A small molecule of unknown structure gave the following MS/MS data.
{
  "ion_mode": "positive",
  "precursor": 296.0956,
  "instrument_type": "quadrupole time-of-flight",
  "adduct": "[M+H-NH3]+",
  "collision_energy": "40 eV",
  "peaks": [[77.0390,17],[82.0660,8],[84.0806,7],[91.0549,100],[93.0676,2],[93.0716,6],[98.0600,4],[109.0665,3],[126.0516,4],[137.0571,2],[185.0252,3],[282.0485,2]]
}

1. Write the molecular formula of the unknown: C14H20N2O4S
2. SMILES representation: COc1ccc(C)cc1S(=O)(=O)N1CCC(C(N)=O)CC1
